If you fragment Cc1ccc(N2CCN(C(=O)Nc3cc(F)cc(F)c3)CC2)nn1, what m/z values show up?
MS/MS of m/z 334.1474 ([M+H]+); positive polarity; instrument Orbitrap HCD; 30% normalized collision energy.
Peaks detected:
136.087 173 C7H10N3+
162.103 52 C9H12N3+
177.077 43 C8H9N4O+
179.129 999 C9H15N4+
205.109 424 C10H13N4O+
334.147 36 C16H18F2N5O+
